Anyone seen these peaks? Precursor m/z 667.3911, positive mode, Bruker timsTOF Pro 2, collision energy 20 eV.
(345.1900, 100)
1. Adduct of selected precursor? [2M+Na]+
2. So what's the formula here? C16H26N4O3
